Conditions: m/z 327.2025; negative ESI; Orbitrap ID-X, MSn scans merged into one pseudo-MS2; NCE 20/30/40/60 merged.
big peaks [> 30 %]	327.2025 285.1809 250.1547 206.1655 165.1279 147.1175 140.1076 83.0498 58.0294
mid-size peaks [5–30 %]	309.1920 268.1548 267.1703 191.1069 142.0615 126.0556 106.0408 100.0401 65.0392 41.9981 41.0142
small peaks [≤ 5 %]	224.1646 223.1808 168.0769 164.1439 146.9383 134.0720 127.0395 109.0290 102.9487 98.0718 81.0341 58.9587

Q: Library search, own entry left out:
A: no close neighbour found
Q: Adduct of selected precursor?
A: [M-H]-
Q: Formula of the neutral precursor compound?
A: C15H28N4O4
Q: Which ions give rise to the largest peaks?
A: 206.1655 C12H20N3-, 165.1279 C11H17O-, 58.0294 C2H4NO-
Q: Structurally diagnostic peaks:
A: 41.9981 = cyanate
Q: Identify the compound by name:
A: Peramivir
Q: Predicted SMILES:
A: CCC(CC)C(NC(C)=O)C1C(N=C(N)N)CC(C(=O)O)C1O
